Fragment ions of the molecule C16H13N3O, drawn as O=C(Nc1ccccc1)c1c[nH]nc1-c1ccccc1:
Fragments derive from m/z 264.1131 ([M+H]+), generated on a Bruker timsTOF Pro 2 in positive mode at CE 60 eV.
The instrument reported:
> m/z = 77.0386 | rel = 100
> m/z = 116.0496 | rel = 45
> m/z = 144.0448 | rel = 40
> m/z = 89.0386 | rel = 34
> m/z = 171.0560 | rel = 23
> m/z = 94.0655 | rel = 14
> m/z = 104.0493 | rel = 14
> m/z = 115.0543 | rel = 12
CCS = 159.1
